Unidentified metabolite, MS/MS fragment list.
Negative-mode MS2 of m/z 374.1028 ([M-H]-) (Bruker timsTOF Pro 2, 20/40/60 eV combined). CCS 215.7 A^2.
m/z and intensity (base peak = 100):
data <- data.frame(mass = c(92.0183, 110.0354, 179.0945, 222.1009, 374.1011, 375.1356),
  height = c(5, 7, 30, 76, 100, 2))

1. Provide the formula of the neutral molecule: C17H18ClN5O3
2. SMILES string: c1c(C(=O)NC2CCN(C(=O)Cc3ccc(Cl)cc3)C2)n[nH]c1C(N)=O
